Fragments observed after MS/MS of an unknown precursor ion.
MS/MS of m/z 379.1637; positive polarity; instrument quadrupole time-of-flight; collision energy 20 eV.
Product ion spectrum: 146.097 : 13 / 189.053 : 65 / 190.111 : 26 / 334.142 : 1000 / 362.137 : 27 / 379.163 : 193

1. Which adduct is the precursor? [M+H]+
2. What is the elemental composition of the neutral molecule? C20H21F3N2O2
3. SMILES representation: CC1CC(C(N)=O)c2ccccc2N1Cc1cccc(OCC(F)(F)F)c1
4. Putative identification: 2-methyl-1-{[3-(2,2,2-trifluoroethoxy)phenyl]methyl}-1,2,3,4-tetrahydroquinoline-4-carboxamide
